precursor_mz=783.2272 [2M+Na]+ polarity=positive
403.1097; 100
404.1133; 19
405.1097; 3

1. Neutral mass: 380.1195
2. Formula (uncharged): C21H20N2O3S
3. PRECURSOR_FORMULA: C42H40N4NaO6S2+
4. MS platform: Bruker timsTOF Pro 2
5. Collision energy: 20 eV
6. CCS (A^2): 279.6
